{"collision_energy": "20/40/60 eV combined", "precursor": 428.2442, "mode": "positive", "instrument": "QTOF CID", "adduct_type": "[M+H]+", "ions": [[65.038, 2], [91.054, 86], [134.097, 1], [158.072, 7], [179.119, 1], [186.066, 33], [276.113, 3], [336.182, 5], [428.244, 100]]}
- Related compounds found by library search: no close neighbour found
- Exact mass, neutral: 427.2372
- Best-fit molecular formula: C26H29N5O
- Detected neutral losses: C7H8 (toluene) to 336.182
- Any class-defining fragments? 91.054 = benzyl/tropylium
- Top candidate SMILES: Cc1nnc(-c2ccc(C(=O)N3CC4CCC3C3CN(Cc5ccccc5)CC43)cc2)[nH]1
